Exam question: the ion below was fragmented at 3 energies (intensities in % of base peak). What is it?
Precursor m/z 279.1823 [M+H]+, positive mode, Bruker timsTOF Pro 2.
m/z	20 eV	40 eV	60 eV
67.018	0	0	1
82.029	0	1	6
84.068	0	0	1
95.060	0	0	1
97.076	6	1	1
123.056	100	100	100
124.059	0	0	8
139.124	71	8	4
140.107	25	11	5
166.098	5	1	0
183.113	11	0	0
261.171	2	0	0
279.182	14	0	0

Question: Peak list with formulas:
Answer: 183.113 C9H15N2O2+; 140.107 C8H14NO+; 139.124 C8H15N2+; 123.056 C6H7N2O+
Question: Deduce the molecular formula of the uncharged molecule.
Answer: C14H22N4O2
Question: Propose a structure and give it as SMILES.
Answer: Cc1c(C(=O)NCCN2CCCCCC2=O)cnn1C
